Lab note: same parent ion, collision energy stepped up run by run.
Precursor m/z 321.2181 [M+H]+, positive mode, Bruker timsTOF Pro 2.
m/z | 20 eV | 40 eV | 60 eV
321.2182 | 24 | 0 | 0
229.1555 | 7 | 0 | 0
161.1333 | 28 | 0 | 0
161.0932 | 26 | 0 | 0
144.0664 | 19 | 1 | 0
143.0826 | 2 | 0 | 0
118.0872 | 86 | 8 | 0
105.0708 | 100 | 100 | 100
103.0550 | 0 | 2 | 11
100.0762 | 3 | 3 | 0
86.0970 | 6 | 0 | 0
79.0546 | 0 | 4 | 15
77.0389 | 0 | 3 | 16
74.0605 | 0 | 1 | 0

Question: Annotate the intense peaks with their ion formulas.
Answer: 161.1333 C12H17+; 161.0932 C6H13N2O3+; 144.0664 C6H10NO3+; 118.0872 C5H12NO2+; 105.0708 C8H9+; 103.0550 C8H7+; 79.0546 C6H7+; 77.0389 C6H5+
Question: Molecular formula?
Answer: C18H28N2O3
Question: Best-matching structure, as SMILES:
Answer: Cc1ccccc1C(CC(C)C)NC(=O)N1CCOC(CO)C1
